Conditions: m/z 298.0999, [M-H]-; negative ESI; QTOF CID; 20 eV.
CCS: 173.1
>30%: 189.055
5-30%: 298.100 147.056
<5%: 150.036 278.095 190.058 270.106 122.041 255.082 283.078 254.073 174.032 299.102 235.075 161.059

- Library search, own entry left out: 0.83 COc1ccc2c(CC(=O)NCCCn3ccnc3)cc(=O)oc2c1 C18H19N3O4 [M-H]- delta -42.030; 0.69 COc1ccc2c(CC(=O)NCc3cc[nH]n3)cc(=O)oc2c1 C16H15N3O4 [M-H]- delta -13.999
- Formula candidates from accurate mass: C7H16F2N7O2P (+0.2 ppm), C16H14FN3O2 (+0.6 ppm), C17H18NO2P (-1.1 ppm); 33 CHNOPSFCl formulas within 10 ppm
- Top-ranked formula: C16H14FN3O2
- Precursor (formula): C16H13FN3O2-
- Key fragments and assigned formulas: 189.055 C9H7N3O2-, 150.036 C8H5FNO-, 147.056 C8H7N2O-
- To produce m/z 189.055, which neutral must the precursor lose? C7H6F
- Moieties: amide; benzene ring; furan; pyrazole; aryl fluoride
- Suggested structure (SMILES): Cn1cc(C(=O)NCc2cccc(F)c2)c(-c2ccoc2)n1
- Annotated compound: N-[(3-fluorophenyl)methyl]-3-(furan-3-yl)-1-methyl-1H-pyrazole-4-carboxamide
